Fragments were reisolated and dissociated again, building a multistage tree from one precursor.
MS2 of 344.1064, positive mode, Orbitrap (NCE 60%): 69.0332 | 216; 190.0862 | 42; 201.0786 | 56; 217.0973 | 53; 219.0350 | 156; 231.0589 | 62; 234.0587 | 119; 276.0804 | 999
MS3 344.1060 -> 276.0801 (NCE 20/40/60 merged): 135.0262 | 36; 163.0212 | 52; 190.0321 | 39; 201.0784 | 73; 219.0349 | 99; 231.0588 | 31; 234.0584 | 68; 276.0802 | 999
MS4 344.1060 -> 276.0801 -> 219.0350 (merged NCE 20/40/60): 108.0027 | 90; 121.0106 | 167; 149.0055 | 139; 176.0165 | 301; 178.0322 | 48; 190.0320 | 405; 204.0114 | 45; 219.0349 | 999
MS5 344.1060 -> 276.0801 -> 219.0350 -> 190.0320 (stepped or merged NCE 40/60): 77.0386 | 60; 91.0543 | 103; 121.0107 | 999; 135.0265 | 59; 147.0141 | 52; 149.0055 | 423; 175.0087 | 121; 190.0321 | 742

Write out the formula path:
C17H18N3O3S+ -(C4H4O)-> C13H14N3O2S+
adduct: [M+H]+
formula: C17H17N3O3S
smiles: Cc1sc(NC(=O)C2CC2)nc1-c1ccc2c(c1)N(C)C(=O)CO2
